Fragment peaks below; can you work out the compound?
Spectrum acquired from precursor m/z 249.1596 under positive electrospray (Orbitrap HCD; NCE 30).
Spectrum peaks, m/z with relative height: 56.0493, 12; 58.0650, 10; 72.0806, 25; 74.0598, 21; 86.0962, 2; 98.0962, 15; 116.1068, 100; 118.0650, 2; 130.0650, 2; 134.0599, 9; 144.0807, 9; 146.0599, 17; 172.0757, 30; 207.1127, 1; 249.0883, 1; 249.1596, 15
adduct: [M+H]+
precursor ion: C14H21N2O2+
formula: C14H20N2O2
rdbe: 6
name: pindolol
smiles: OC(CNC(C)C)COc1cccc2[nH]ccc12
